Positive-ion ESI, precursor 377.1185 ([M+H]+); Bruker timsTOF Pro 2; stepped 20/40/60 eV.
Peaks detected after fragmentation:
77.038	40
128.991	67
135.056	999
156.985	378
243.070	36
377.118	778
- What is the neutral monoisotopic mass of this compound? 376.1102
- Precursor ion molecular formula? C18H19ClFN4O2+
- What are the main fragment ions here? 243.070 C11H13ClFN2O+; 156.985 C7H3ClFO+; 135.056 C7H7N2O+; 128.991 C6H3ClF+; 77.038 C6H5+
- The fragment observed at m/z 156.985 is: C7H3ClFO+
- what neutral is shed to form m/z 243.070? C7H6N2O
- Which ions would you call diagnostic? 77.038 = phenyl
- Write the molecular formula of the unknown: C18H18ClFN4O2
- how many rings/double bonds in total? 11
- Groups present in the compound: amide, benzene ring, piperazine, pyrazole, aryl fluoride, aryl chloride
- Structure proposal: O=C(c1ccc(F)cc1Cl)N1CCN(C(=O)c2n[nH]c3c2CCC3)CC1
